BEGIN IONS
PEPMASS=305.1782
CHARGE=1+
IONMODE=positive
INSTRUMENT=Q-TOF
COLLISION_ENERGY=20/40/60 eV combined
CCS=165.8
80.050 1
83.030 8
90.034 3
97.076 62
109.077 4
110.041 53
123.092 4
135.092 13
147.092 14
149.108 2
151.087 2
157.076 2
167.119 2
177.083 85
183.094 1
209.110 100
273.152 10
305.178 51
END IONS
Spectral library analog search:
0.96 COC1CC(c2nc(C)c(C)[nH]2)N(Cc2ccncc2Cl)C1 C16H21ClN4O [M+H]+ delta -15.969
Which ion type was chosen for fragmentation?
[M+H]+
Candidate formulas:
C16H21FN4O (+3.2 ppm), C16H24N4S (-4.1 ppm), C11H21F5N4 (+7.5 ppm), C13H25FN4OS (-7.8 ppm); 17 CHNOPSFCl formulas within 10 ppm
Chemical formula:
C16H21FN4O
Precursor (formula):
C16H22FN4O+
Main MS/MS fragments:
273.152 C15H18FN4+, 209.110 C11H14FN2O+, 177.083 C10H10FN2+, 110.041 C6H5FN+, 97.076 C5H9N2+
From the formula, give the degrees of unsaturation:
8
Groups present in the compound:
methoxy; tertiary amine; pyridine; pyrrolidine; imidazole; aryl fluoride
Can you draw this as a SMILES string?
COC1CC(c2nc(C)c(C)[nH]2)N(Cc2ccncc2F)C1
